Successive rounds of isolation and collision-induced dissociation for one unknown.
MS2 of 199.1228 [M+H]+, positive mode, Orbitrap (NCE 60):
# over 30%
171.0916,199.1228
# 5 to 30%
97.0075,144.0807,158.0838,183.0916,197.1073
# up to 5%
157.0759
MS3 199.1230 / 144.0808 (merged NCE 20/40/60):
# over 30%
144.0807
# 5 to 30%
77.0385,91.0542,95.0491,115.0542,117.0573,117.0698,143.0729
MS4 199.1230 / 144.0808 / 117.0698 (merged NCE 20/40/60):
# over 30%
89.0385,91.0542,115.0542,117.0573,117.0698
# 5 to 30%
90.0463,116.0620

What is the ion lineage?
C13H15N2+, minus C3H5N gives C10H10N+, minus CHN gives C9H9+
formula: C13H14N2
class: Quinolines and derivatives / Benzoquinolines
name: Tacrine
smiles: C1CCCc2c1nc1ccccc1c2N
